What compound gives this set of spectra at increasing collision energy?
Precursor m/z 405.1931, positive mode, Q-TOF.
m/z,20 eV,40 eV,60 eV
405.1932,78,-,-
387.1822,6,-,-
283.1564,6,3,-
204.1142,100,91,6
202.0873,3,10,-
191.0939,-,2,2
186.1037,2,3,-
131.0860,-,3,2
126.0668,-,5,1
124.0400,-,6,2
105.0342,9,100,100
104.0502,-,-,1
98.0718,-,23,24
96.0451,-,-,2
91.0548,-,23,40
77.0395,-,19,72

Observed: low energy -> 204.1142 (C11H14N3O+) base peak; high energy -> 105.0342 (C7H5O+) base peak.
Which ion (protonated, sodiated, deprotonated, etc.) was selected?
[M+H]+
Propose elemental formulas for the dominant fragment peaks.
204.1142 C11H14N3O+; 105.0342 C7H5O+; 98.0718 C4H8N3+; 91.0548 C7H7+; 77.0395 C6H5+
Formula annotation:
C23H24N4O3
Give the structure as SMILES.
CC(CNC(=O)c1ccccc1)c1noc(C2CCN(Cc3ccccc3)C2=O)n1
